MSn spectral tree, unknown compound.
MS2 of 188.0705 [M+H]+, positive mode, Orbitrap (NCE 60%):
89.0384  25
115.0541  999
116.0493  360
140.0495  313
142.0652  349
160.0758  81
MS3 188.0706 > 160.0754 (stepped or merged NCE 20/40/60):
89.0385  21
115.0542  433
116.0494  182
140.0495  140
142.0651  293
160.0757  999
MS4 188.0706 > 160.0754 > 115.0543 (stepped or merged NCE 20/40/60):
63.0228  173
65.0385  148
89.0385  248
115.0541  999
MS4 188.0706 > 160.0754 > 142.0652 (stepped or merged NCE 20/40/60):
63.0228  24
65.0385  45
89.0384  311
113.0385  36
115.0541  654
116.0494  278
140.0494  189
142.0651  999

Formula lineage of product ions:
C11H10NO2+ -(CO)-> C10H10NO+ -(CH3NO)-> C9H7+
C11H10NO2+ -(CO)-> C10H10NO+ -(H2O)-> C10H8N+
Which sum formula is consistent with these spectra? C11H9NO2
Putative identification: 4-methylquinoline-2-carboxylic acid
Resolved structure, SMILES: Cc1cc(C(=O)O)nc2ccccc12
